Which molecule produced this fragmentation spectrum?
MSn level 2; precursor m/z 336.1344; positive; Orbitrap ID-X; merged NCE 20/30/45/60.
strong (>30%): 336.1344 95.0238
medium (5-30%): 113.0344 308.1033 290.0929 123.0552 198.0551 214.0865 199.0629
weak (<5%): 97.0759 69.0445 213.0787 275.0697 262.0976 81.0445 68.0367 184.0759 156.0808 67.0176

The [M+H]+ assignment implies a neutral mass of 336.1344 - 1.0073 = 335.1271 Da.
Got 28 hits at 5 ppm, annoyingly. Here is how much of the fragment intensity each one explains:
C10H19FN7O3P +0.1 ppm, 100%
C19H17N3O3 +0.4 ppm, 100%
C11H19ClFN7O2 -0.5 ppm, 99%
C9H15F2N9O3 +1.6 ppm, 100%
Equal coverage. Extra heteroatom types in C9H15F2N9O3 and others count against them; C19H17N3O3 stands (+0.4 ppm, RDBE 13).
MS2 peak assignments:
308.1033 C17H14N3O3+, loss of ethylene (C2H4)
290.0929 C17H12N3O2+, loss of C2H6O
214.0865 C13H12NO2+, loss of C6H6N2O
199.0629 C12H9NO2+, loss of C7H9N2O
198.0551 C12H8NO2+, loss of C7H10N2O
123.0552 C6H7N2O+, loss of C13H11NO2
97.0759 C5H9N2+, loss of C14H9NO3
95.0238 C4H3N2O+, loss of C15H15NO2
69.0445 C3H5N2+, loss of C16H13NO3
Final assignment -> 1-ethyl-N-(2-methoxydibenzo[b,d]furan-3-yl)-1H-pyrazole-5-carboxamide, C19H17N3O3, CCn1nccc1C(=O)Nc1cc2oc3ccccc3c2cc1OC
